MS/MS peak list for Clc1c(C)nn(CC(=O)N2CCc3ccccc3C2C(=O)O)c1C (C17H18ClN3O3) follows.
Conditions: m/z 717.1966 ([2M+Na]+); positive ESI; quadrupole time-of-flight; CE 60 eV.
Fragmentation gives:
mz         Rel. Int.  ion
132.081    10         C9H10N+
143.038    7          C6H8ClN2+
211.025    100
CCS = 257.3
